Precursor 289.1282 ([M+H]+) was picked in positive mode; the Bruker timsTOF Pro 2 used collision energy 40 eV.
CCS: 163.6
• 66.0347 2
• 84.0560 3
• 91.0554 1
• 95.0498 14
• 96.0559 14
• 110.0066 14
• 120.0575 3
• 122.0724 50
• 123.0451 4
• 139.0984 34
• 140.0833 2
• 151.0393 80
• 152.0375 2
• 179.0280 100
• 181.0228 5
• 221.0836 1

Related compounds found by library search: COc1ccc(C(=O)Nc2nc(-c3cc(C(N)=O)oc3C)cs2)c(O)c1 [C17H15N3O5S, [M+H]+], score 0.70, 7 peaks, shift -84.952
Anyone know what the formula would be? C14H16N4O3
Translate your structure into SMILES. COc1ccc(C(=O)NC2CCc3ncnn3C2)c(O)c1
Name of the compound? 2-hydroxy-4-methoxy-N-{5H,6H,7H,8H-[1,2,4]triazolo[1,5-a]pyridin-6-yl}benzamide
